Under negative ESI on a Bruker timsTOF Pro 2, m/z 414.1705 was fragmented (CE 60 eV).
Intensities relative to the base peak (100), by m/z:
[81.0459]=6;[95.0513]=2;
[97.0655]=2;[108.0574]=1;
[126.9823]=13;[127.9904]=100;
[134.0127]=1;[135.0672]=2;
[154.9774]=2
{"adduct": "[M-H]-", "formula": "C21H26ClN5O2", "smiles": "O=C(NCc1nnc(C2CC2)n1C1CC1)c1cnc(OC2CCCCC2)c(Cl)c1", "name": "5-chloro-6-(cyclohexyloxy)-N-[(4,5-dicyclopropyl-4H-1,2,4-triazol-3-yl)methyl]pyridine-3-carboxamide"}
